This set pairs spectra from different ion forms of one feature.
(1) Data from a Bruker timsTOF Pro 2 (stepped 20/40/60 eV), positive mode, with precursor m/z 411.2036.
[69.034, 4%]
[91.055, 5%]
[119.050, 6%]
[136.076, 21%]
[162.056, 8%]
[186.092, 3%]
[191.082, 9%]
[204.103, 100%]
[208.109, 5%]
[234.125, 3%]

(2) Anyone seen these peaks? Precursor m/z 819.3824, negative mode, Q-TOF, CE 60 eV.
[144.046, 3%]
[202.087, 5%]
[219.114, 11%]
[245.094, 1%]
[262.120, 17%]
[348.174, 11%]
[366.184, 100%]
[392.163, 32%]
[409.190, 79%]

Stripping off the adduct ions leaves 410.1963 from 411.2036 as [M+H]+; 410.1948 from 819.3824 as [2M-H]-.
State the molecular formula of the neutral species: C22H26N4O4
Assign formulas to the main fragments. from the [2M-H]- precursor, 366.184 C21H24N3O3-, 348.174 C21H22N3O2-, 262.120 C13H16N3O3-, 219.114 C12H15N2O2-, 202.087 C12H12NO2-
What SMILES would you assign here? c1(CNC(=O)NC(C)c2ccc3c(c2)OC(CC)C(=O)N3)ccc(CC(N)=O)cc1
What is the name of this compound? 2-{4-[({[1-(2-ethyl-3-oxo-3,4-dihydro-2H-1,4-benzoxazin-7-yl)ethyl]carbamoyl}amino)methyl]phenyl}acetamide
